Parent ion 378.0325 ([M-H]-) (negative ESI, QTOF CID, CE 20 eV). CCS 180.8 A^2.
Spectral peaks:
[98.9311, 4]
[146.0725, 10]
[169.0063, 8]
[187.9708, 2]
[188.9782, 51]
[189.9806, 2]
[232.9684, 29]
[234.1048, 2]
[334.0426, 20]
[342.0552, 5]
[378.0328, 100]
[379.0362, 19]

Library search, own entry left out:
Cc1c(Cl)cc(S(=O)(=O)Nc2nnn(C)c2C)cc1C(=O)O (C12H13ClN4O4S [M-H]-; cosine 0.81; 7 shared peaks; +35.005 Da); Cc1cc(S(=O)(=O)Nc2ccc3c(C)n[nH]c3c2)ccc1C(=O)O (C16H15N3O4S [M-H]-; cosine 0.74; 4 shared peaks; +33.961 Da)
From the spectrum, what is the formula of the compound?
C16H14ClN3O4S
Give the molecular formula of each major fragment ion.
342.0552 C16H12N3O4S-; 334.0426 C15H13ClN3O2S-; 232.9684 C8H6ClO4S-; 188.9782 C7H6ClO2S-; 169.0063 C8H6ClO2-; 146.0725 C8H8N3-
Which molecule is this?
4-chloro-3-{[5-cyano-2-(methylamino)phenyl]sulfamoyl}-5-methylbenzoic acid
In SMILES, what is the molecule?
CNc1ccc(C#N)cc1NS(=O)(=O)c1cc(C(=O)O)cc(C)c1Cl
